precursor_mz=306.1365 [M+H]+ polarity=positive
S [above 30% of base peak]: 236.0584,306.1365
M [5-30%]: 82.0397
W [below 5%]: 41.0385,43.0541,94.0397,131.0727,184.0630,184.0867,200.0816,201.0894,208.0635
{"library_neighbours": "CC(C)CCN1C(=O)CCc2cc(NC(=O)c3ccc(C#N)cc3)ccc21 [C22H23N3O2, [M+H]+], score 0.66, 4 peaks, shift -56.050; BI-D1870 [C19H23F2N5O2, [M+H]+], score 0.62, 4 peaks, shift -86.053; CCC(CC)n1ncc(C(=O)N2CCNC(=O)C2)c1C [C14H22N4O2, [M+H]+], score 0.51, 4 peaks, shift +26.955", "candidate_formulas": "C16H20ClN3O (-0.9 ppm), C14H16FN5O2 (+1.4 ppm), C14H24FNOS2 (+2.9 ppm), C12H21FN3O3P (-4.0 ppm); 13 CHNOPSFCl formulas within 5 ppm", "formula": "C16H20ClN3O", "smiles": "Cc1c(Cl)cccc1-n1ccnc(NCCC(C)C)c1=O", "instrument": "Orbitrap ID-X", "collision_energy": "NCE 20/45/60 merged"}
